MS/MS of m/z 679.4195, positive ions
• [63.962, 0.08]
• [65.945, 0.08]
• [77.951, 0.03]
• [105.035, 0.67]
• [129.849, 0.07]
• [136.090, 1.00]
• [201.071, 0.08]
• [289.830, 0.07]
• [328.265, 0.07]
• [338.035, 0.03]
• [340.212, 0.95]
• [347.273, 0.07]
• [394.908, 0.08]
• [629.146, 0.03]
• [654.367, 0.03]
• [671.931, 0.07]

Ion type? [2M+H]+
Deduce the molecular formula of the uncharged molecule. C19H25N5O
Determine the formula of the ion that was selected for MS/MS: C38H51N10O2+
DBE: 10
Top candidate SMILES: O=C(c1ccccc1)N1CCCC(c2cc(N3CCNCC3)[nH]n2)C1
Which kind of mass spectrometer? Bruker timsTOF Pro 2
Collision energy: 60 eV
CCS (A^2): 288.6
